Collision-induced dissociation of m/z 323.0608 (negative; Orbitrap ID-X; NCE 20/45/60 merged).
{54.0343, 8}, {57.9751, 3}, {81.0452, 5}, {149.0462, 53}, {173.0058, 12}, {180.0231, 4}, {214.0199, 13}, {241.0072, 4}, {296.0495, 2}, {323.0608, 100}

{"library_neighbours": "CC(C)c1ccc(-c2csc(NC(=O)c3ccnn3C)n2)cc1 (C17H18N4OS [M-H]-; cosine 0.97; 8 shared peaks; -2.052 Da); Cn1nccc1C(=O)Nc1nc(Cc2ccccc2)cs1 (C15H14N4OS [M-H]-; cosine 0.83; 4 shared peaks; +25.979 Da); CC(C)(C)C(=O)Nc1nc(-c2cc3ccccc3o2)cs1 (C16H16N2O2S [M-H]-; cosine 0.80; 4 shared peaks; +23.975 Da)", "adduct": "[M-H]-", "neutral_mass": "324.0681", "candidate_formulas": "C16H12N4O2S (-0.1 ppm), C9H17F4N2O2PS (-1.1 ppm), C11H13ClN8S (+2.6 ppm); 44 CHNOPSFCl formulas within 5 ppm", "formula": "C16H12N4O2S", "smiles": "Cn1nccc1C(=O)Nc1nc(-c2cc3ccccc3o2)cs1"}
